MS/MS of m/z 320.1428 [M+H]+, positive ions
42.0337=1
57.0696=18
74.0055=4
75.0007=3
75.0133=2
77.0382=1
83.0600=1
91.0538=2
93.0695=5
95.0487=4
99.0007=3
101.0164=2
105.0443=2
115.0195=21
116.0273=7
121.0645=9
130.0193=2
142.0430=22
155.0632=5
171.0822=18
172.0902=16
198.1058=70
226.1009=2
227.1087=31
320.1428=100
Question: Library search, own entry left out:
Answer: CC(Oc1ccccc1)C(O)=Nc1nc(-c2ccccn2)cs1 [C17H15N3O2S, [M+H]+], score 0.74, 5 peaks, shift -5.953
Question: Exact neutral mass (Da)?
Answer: 319.1354
Question: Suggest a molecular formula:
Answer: C16H21N3O2S
Question: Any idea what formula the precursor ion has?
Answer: C16H22N3O2S+
Question: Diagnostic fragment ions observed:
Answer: 57.0696 = butyl cation
Question: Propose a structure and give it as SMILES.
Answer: CC(Oc1ccccc1)C(=O)Nc1nnc(CC(C)(C)C)s1
Question: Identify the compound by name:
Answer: N-[5-(2,2-dimethylpropyl)-1,3,4-thiadiazol-2-yl]-2-phenoxypropanamide
Question: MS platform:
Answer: Orbitrap ID-X
Question: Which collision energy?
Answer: merged NCE 20/30/60
